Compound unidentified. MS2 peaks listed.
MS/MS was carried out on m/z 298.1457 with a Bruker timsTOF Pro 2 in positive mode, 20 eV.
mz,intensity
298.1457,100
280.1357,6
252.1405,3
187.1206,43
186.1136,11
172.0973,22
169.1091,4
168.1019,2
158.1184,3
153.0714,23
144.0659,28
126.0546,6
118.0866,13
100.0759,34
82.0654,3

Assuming [M+H]+, what neutral mass results? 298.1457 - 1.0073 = 297.1384 Da.
My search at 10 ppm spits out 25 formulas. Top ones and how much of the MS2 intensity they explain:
C15H20FNO4 +2.6 ppm, 98%
C9H21FN5O3P +6.1 ppm, 88%
C18H19NO3 +6.5 ppm, 87%
C8H17F2N7O3 +7.8 ppm, 90%
Taking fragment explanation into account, C15H20FNO4 ranks highest (+2.6 ppm; RDBE 6).
Given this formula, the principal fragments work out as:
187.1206 C9H17NO3+, loss of C6H4FO
186.1136 C9H16NO3+, loss of C6H5FO
172.0973 C8H14NO3+, loss of C7H7FO
153.0714 C9H10FO+, loss of C6H11NO3
144.0659 C6H10NO3+, loss of C9H11FO
118.0866 C5H12NO2+, loss of C10H9FO2
100.0759 C5H10NO+, loss of C10H11FO3
Give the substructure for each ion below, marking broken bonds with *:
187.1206 *C(CC)C(=O)N1CCC(O)(CO)C1
186.1136 *C(CC)C(=O)N1CCC(O)(CO)C1
153.0714 *C(CC)Oc1ccccc1F
144.0659 *C(=O)N1CCC(O)(CO)C1
Identified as CCC(Oc1ccccc1F)C(=O)N1CCC(O)(CO)C1 (molecular formula C15H20FNO4).
